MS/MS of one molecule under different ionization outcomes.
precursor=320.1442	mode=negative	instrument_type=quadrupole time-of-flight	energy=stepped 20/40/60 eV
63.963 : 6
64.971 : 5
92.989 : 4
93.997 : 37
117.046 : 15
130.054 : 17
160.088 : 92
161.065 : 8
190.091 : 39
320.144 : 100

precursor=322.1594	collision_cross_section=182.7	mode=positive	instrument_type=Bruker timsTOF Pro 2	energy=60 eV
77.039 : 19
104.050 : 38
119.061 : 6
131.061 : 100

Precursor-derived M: 321.1515 from 320.1442 as [M-H]-; 321.1521 from 322.1594 as [M+H]+.
Formula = C16H23N3O2S
Fragments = from the [M-H]- precursor, 190.091 C8H16NO2S-, 160.088 C9H10N3-, 130.054 C8H6N2-, 117.046 C7H5N2-, 93.997 CH4NO2S-
Smiles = c1cccc2[nH]c(CN(C)S(=O)(=O)CCC3CCCC3)nc12
Name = N-[(1H-1,3-benzodiazol-2-yl)methyl]-2-cyclopentyl-N-methylethane-1-sulfonamide
